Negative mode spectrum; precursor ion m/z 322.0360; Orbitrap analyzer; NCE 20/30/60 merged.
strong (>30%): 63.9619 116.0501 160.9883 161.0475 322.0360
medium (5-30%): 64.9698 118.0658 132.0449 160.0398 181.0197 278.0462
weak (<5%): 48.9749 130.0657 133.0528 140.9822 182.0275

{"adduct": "[M-H]-", "candidate_formulas": "C8H11F2N7OS2 (-0.6 ppm), C10H15ClN3O5P (-1.6 ppm), C12H12F3NO4S (-2.0 ppm), C14H10FNO7 (-2.6 ppm), C10H12ClF2N5OS (+4.2 ppm); 41 CHNOPSFCl formulas within 5 ppm", "formula": "C12H12F3NO4S", "fragments": "278.0462 C11H11F3NO2S-; 161.0475 C9H7NO2-; 160.0398 C9H6NO2-; 116.0501 C8H6N-; 63.9619 O2S-", "smiles": "O=C(O)c1ccc2c(c1)CCN2S(=O)(=O)CCC(F)(F)F"}
